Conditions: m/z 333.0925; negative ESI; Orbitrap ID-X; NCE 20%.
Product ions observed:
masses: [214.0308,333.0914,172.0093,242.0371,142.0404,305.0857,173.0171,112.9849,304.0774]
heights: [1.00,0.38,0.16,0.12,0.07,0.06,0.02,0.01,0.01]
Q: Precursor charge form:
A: [M-H]-
Q: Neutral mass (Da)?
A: 334.1001
Q: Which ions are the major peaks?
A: 242.0371 C10H6N6S-, 172.0093 C9H4N2S-
Q: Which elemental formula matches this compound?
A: C17H14N6S
Q: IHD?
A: 14
Q: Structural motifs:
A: benzene ring, thiazole
Q: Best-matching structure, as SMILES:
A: c1cc(-c2csc(NCc3ccccc3)n2)cc(-n2cnnn2)c1
